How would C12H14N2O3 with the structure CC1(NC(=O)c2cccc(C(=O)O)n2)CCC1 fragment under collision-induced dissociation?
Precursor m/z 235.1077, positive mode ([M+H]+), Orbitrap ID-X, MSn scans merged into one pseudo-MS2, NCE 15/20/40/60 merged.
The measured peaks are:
{167.0452, 100%}
{140.0342, 65%}
{94.0287, 30%}
{122.0237, 28%}
{69.0695, 26%}
{78.0338, 22%}
{112.0392, 21%}
{104.0130, 17%}
{66.0337, 12%}
{44.0131, 12%}
{41.0385, 11%}
{51.0229, 8%}
{56.0494, 6%}
{121.0397, 4%}
{149.0346, 3%}
{235.1087, 3%}
